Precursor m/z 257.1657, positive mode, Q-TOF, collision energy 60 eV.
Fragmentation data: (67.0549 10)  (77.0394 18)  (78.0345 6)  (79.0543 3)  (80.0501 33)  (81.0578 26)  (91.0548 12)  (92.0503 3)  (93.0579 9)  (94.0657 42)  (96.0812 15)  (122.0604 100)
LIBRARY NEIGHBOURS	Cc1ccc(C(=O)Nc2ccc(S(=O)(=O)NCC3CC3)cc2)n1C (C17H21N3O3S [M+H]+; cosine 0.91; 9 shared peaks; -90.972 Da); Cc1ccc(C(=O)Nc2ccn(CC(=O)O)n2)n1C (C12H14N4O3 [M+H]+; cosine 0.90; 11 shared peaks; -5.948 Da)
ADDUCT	[M+H]+
FORMULA	C16H20N2O
FRAGMENTS	122.0604 C7H8NO+; 96.0812 C6H10N+; 94.0657 C6H8N+; 93.0579 C6H7N+; 91.0548 C7H7+; 81.0578 C5H7N+; 80.0501 C5H6N+; 77.0394 C6H5+
RDBE	8
SMILES	CCc1cc(NC(=O)c2ccc(C)n2C)ccc1C
NAME	N-(3-ethyl-4-methylphenyl)-1,5-dimethyl-1H-pyrrole-2-carboxamide
